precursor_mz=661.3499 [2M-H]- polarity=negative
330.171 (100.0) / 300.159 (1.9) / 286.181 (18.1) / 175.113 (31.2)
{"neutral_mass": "331.1784", "formula": "C19H25NO4", "fragments": "330.171 C19H24NO4-, 286.181 C18H24NO2-, 175.113 C12H15O-", "smiles": "COc1cccc(C2(C(=O)N3CCC(C)(C(=O)O)C3)CCCC2)c1", "instrument": "Bruker timsTOF Pro 2", "collision_energy": "60 eV", "ccs": "249.5"}
